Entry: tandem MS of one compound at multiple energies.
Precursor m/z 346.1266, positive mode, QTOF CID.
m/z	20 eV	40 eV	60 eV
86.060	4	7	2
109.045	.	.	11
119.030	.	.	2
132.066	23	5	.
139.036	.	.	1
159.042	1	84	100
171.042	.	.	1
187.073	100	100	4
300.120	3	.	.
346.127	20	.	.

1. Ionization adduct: [M+H]+
2. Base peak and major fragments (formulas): 187.073 C10H10F3+; 132.066 C5H10NO3+; 109.045 C7H6F+
3. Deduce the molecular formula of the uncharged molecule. C16H18F3NO4
4. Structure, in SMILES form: CC(C)(C(=O)N1CCOC(C(=O)O)C1)c1cccc(C(F)(F)F)c1
